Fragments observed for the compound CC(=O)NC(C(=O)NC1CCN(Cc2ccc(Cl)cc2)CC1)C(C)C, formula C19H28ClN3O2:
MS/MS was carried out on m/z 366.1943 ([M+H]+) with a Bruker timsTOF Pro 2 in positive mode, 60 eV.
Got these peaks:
High (30-100%): 125.016 [C7H6Cl+] | Mid (5-30%): 89.039 [C7H5+] / 72.082 [C4H10N+] | Low (0-5%): 99.000
Ion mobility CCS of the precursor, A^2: 186.4
